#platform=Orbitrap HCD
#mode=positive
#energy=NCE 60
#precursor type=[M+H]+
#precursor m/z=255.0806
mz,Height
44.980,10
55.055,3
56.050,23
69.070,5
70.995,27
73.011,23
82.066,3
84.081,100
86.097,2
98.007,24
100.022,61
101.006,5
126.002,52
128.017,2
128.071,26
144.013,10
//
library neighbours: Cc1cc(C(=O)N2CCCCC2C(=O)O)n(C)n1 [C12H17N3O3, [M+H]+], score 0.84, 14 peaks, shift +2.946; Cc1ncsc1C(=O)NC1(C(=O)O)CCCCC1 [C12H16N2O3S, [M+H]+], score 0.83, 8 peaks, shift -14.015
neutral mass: 254.0725
formula: C11H14N2O3S
fragments: 128.071 C6H10NO2+, 126.002 C5H4NOS+, 100.022 C4H6NS+, 98.007 C4H4NS+, 84.081 C5H10N+
rdbe: 6
smiles: Cc1ncsc1C(=O)N1CCCCC1C(=O)O
